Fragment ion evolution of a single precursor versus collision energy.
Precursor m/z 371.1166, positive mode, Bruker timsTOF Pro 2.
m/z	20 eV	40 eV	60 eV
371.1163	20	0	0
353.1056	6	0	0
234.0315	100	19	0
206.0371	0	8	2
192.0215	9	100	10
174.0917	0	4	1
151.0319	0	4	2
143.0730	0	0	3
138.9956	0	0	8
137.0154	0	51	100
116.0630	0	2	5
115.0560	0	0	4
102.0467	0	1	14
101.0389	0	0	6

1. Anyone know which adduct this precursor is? [M+H]+
2. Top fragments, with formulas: 234.0315 C12H9ClNO2+; 192.0215 C10H7ClNO+; 102.0467 C8H6+
3. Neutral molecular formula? C20H19ClN2O3
4. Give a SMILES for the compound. COCc1ccc(NC(=O)CCc2ncc(-c3ccc(Cl)cc3)o2)cc1
